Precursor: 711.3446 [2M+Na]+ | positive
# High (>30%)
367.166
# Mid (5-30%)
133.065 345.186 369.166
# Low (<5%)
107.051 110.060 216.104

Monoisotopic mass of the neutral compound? 344.1770. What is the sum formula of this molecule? C16H28N2O4S. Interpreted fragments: 367.166 C16H28N2NaO4S+, 216.104 C10H18NO2S+, 133.065 C9H9O+. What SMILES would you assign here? O=C(CC1CCCO1)N1CCC(S(=O)(=O)N2CCCCC2)CC1. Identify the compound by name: 2-(oxolan-2-yl)-1-[4-(piperidine-1-sulfonyl)piperidin-1-yl]ethan-1-one. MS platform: Bruker timsTOF Pro 2. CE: 40 eV. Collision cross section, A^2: 253.8.
